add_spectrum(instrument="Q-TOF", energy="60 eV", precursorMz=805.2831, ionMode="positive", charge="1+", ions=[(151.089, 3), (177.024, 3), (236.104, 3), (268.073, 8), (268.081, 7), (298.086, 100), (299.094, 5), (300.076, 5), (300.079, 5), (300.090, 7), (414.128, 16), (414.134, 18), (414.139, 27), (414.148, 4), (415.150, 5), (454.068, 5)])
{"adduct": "[2M+Na]+", "formula": "C21H21N5OS", "fragments": "299.094 C13H16N4NaOS+", "smiles": "N1(c2nnc(SCc3ccc(C#N)cc3)n2Cc2ccccc2)CCOCC1", "name": "4-({[4-benzyl-5-(morpholin-4-yl)-4H-1,2,4-triazol-3-yl]sulfanyl}methyl)benzonitrile"}
